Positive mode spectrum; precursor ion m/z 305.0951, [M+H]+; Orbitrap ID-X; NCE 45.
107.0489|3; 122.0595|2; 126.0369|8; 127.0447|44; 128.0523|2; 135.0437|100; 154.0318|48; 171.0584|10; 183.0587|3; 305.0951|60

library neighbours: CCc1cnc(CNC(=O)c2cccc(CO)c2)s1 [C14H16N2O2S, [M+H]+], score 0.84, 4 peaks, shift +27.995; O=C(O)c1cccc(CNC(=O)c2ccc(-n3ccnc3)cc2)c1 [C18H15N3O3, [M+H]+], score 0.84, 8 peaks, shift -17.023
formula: C15H16N2O3S
fragments: 171.0584 C7H11N2OS+, 154.0318 C7H8NOS+, 135.0437 C8H7O2+, 127.0447 C6H9NS+, 126.0369 C6H8NS+
diagnostic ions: 135.0437 = methylenedioxybenzyl or methoxybenzoyl; 107.0489 = hydroxybenzyl
smiles: Cc1nc(C)c(CC(=O)NCc2ccc3c(c2)OCO3)s1
